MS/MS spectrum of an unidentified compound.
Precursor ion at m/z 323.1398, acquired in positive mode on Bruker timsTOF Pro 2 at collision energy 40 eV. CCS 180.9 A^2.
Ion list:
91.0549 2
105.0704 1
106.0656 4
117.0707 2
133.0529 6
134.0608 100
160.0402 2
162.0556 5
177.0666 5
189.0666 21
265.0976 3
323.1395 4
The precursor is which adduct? [M+H]+. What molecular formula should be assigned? C19H18N2O3. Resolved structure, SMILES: c12ccc(C)nc1cc(C(=O)N1COCCC1c1ccccc1)o2. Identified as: 3-{5-methylfuro[3,2-b]pyridine-2-carbonyl}-4-phenyl-1,3-oxazinane.
